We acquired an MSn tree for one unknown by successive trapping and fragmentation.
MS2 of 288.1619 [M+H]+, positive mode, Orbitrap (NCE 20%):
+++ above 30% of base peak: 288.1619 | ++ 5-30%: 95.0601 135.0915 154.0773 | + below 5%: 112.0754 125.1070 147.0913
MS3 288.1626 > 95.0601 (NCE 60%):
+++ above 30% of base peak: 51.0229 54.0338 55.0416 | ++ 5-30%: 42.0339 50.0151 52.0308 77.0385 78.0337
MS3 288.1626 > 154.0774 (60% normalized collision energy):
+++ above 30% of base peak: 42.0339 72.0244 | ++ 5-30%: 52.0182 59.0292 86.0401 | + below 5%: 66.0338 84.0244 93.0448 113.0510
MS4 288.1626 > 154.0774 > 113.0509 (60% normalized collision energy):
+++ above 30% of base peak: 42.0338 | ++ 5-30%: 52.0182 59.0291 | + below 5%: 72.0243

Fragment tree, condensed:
C15H19FN5+ -(C10H12FN3)-> C5H7N2+
C15H19FN5+ -(C8H10N2)-> C7H9FN3+ -(C2H3N)-> C5H6FN2+
- Which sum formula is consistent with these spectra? C15H18FN5
- Name: 4-[3-(4,6-dimethylpyrimidin-2-yl)azetidin-1-yl]-5-fluoro-2,6-dimethylpyrimidine
- Structure, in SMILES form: Cc1cc(C)nc(C2CN(c3nc(C)nc(C)c3F)C2)n1
